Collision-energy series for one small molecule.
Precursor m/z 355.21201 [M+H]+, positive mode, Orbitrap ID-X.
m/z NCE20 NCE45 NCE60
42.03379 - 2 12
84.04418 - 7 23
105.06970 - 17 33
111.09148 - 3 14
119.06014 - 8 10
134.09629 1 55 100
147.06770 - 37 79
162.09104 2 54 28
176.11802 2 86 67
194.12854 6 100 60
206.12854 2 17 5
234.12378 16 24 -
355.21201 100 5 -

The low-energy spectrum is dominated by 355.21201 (C20H27N4O2+), the high-energy spectrum by 134.09629 (C9H12N+).
Fragments: 234.12378 C12H16N3O2+; 206.12854 C11H16N3O+; 194.12854 C10H16N3O+; 176.11802 C10H14N3+; 162.09104 C10H12NO+; 147.06770 C9H9NO+; 134.09629 C9H12N+; 105.06970 C8H9+
Formula: C20H26N4O2
Smiles: Cc1cccc(N(C)C(=O)Cn2c(N3CCCCC3)nc(C)cc2=O)c1
Name: N-METHYL-2-[4-METHYL-6-OXO-2-(PIPERIDIN-1-YL)-1,6-DIHYDROPYRIMIDIN-1-YL]-N-(3-METHYLPHENYL)ACETAMIDE
